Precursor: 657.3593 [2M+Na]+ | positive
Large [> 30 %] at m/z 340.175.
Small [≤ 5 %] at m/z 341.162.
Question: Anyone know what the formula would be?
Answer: C16H23N5O2
Question: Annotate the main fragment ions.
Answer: 340.175 C16H23N5NaO2+
Question: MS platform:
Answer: Bruker timsTOF Pro 2
Question: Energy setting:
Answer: stepped 20/40/60 eV
Question: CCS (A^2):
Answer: 261.3
